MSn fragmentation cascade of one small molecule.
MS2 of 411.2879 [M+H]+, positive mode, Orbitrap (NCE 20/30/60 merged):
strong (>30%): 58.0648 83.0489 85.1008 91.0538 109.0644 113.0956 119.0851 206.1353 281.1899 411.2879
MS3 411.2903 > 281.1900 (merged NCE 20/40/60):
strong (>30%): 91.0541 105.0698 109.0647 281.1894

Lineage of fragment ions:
C27H39O3+ -(C7H14O2)-> C20H25O+
formula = C27H38O3
name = norethisteroneenanthate
smiles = C#CC1(OC(=O)CCCCCC)CCC2C3CCC4=CC(=O)CCC4C3CCC21C
